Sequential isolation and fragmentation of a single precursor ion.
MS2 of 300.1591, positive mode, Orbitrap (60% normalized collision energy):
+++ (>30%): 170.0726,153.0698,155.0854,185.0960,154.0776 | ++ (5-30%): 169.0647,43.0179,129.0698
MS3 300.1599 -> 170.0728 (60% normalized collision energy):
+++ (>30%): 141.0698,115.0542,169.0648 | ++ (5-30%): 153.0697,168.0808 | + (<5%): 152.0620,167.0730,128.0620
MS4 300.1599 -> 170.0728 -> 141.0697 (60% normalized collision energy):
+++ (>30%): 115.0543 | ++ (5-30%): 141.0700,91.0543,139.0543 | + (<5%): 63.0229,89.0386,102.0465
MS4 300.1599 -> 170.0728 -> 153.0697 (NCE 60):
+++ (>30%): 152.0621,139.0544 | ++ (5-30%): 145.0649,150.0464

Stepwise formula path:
C18H22NO3+ -(C6H12NO2)-> C12H10O+ -(CHO)-> C11H9+
C18H22NO3+ -(C6H12NO2)-> C12H10O+ -(HO)-> C12H9+
Adduct	[M+H]+
Formula	C18H21NO3
Smiles	COc1ccc2ccccc2c1CCNC(=O)C1CC(O)C1
